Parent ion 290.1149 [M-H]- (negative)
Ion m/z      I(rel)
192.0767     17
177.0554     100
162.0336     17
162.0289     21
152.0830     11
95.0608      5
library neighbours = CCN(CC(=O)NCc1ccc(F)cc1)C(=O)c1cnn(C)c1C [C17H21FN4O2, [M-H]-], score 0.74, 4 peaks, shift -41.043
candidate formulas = C14H17N3O4 (+0.9 ppm), C13H22ClNO4 (-5.4 ppm), C15H18FN3S (+5.6 ppm); 24 CHNOPSFCl formulas within 10 ppm
formula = C14H17N3O4
precursor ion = C14H16N3O4-
smiles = Cc1nn(C)cc1C(=O)N(C)Cc1cc(C(=O)O)c(C)o1
instrument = Bruker timsTOF Pro 2
collision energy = 40 eV
ccs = 180.5
